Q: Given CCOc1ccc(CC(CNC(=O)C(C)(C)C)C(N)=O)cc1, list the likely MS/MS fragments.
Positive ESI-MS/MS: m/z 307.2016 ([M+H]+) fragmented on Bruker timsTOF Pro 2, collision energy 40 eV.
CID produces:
107.0494 999
135.0808 884
133.0651 843
189.0912 809
161.0602 304
105.0702 164
161.0966 130
102.0918 89
77.0391 62
91.0544 39
177.0901 39
Collision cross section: 178.2
